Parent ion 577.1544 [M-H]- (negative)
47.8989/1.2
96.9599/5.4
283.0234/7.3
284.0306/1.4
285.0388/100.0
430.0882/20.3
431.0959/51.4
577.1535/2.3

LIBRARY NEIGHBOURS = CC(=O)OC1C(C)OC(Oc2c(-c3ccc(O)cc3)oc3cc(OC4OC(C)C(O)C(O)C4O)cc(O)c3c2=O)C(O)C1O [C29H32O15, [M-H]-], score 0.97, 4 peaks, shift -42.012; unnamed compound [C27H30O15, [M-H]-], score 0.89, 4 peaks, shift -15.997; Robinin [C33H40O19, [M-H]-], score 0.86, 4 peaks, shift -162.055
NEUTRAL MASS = 578.1636
FORMULA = C27H30O14
NP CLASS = Shikimates and Phenylpropanoids > Flavonoids > Flavonols
SMILES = O(c1c(-c2ccc(O)cc2)oc2cc(OC3OC(C)C(O)C(O)C3O)cc(O)c2c1=O)C1OC(C)C(O)C(O)C1O
NAME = Kaempferitrin
REPORTED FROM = Arabidopsis thaliana, Chenopodiastrum murale, Justicia spicigera, Humulus lupulus, among others
INSTRUMENT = Orbitrap ID-X
COLLISION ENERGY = NCE 30%
